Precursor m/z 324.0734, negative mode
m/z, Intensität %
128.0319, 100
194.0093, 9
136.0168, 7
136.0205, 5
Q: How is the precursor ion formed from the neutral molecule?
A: [M-H]-
Q: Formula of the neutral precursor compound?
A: C13H13F2N5OS
Q: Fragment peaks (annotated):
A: 194.0093 C9H5FNOS-, 136.0205 C7H3FNO-, 128.0319 C6H4F2N-
Q: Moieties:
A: amide; thioether; benzene ring; aryl fluoride
Q: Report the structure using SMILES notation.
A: c1(CSCC(=O)Nc2ccc(F)cc2F)nnnn1C1CC1
Q: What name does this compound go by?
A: 2-{[(1-cyclopropyl-1H-1,2,3,4-tetrazol-5-yl)methyl]sulfanyl}-N-(2,4-difluorophenyl)acetamide
Q: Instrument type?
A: Bruker timsTOF Pro 2
Q: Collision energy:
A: 40 eV
Q: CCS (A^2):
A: 165.5
